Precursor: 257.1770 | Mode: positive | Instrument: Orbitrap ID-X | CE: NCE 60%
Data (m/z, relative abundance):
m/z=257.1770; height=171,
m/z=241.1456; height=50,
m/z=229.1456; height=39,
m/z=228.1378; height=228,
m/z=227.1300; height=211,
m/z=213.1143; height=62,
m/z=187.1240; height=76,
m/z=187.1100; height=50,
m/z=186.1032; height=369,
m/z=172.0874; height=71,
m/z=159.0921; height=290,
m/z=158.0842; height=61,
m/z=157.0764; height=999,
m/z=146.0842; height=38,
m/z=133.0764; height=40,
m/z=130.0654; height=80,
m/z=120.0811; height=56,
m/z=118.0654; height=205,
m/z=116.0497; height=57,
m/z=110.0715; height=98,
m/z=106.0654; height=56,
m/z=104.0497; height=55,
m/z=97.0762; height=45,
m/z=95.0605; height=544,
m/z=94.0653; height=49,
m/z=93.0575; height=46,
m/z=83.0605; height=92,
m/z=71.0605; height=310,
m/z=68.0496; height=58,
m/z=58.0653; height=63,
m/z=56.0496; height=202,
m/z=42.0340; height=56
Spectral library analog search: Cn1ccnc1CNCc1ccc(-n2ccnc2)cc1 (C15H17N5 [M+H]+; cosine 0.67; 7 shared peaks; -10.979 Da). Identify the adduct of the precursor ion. [M+H]+. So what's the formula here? C15H20N4. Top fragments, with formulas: 228.1378 C13H16N4+; 227.1300 C13H15N4+; 118.0654 C8H8N+. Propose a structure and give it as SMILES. Cn1c(C)nc(N(CC)c2ccccc2)cc1=NC. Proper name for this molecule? N-ethyl-1,2-dimethyl-6-methylimino-N-phenylpyrimidin-4-amine.
